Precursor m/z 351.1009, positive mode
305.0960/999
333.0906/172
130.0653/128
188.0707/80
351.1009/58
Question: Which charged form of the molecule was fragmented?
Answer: [M+H]+
Question: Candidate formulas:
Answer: C16H18N2O5S (-0.1 ppm), C10H17F3N2O8 (-0.2 ppm), C11H16ClF5N4O (+1.0 ppm), C17H11FN6O2 (+2.5 ppm); 60 CHNOPSFCl formulas within 5 ppm
Question: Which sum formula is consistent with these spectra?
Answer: C16H18N2O5S
Question: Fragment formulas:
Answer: 333.0906 C16H17N2O4S+; 305.0960 C15H17N2O3S+; 130.0653 C9H8N+
Question: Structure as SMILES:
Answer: O=C(NC(Cc1c[nH]c2ccccc12)C(=O)O)C1CCS(=O)(=O)C1
Question: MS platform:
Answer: Orbitrap ID-X
Question: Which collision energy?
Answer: 15% (normalized)
